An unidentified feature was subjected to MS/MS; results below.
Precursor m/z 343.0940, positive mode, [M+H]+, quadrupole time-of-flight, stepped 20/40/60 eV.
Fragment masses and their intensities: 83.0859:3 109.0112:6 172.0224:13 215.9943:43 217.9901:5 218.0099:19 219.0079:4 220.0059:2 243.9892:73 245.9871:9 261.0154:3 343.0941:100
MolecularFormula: C18H18N2OS2
Predicted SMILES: c1cccc2sc(-c3ccc(C(=O)N4C(C)CCC4C)s3)nc12
